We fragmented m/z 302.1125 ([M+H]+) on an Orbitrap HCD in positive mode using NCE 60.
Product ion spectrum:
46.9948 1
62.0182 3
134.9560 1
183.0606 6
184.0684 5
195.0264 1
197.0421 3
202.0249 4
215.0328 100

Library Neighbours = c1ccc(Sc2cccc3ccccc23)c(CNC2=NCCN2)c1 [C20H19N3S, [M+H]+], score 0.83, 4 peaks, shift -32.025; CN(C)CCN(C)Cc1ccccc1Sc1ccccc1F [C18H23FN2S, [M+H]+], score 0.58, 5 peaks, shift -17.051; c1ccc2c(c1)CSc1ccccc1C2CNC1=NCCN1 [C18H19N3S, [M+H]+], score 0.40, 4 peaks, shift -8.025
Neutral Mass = 301.1049
Formula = C16H16FN3S
Fragments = 215.0328 C13H8FS+; 202.0249 C12H7FS+
Smiles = Fc1ccc(Sc2ccccc2CNC2=NCCN2)cc1
Name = N-(4,5-dihydro-1H-imidazol-2-yl)-N-{2-[(4-fluorophenyl)sulfanyl]benzyl}amine
